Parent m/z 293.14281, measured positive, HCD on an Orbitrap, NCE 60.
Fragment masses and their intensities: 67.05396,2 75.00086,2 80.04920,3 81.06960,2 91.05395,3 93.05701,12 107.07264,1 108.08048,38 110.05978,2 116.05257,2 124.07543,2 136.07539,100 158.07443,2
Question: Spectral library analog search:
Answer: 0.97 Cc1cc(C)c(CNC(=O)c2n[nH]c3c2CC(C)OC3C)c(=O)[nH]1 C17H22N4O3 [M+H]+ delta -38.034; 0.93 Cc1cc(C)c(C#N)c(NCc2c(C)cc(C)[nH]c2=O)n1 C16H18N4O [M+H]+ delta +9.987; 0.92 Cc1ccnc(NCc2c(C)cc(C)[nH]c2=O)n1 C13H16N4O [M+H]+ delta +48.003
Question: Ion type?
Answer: [M+H]+
Question: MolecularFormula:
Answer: C14H20N4OS
Question: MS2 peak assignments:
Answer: 136.07539 C8H10NO+; 108.08048 C7H10N+; 93.05701 C6H7N+
Question: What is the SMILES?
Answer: Cc1cc(C)c(CNc2nc(C(C)(C)C)ns2)c(=O)[nH]1
